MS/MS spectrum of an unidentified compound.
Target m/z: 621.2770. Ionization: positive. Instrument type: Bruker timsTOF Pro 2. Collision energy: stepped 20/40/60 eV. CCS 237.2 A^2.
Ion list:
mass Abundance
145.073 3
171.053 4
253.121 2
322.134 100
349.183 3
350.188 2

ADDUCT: [2M+Na]+
FORMULA: C17H18FN3O
SMILES: Cc1ccc(CNC(=O)NC2CCc3ccc(F)cc32)nc1
NAME: 3-(6-fluoro-2,3-dihydro-1H-inden-1-yl)-1-[(5-methylpyridin-2-yl)methyl]urea
